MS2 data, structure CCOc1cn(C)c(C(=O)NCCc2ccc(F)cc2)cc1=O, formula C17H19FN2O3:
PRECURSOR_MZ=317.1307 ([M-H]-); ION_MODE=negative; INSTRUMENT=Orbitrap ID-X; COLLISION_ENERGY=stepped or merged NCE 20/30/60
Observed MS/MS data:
44.9977 173
96.0449 220 C5H6NO-
106.0294 116 C6H4NO-
122.0243 116 C6H4NO2-
124.0399 177 C6H6NO2-
152.0711 999 C8H10NO2-
317.1296 192 C17H18FN2O3-
